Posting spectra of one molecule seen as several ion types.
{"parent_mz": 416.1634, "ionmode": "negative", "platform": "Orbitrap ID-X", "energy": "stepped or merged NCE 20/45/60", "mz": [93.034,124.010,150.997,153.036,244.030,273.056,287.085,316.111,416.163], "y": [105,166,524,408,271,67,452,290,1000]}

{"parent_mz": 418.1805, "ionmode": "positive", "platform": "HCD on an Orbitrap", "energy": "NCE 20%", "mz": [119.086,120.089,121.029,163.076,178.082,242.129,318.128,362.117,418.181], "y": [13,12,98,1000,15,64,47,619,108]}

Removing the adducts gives 417.1707 from 416.1634 as [M-H]-, 417.1732 from 418.1805 as [M+H]+.
1. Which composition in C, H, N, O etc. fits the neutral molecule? C21H27N3O4S
2. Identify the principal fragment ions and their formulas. from the [M-H]- precursor, 316.111 C16H18N3O2S-, 287.085 C15H15N2O2S-, 244.030 C12H8N2O2S-, 153.036 C6H7N3S-, 150.997 C6H3N2OS-
3. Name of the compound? autogramin-2
4. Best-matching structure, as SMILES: CC(C)Oc1ccc(C(=O)Nc2nc3c(s2)CN(C(=O)OC(C)(C)C)CC3)cc1
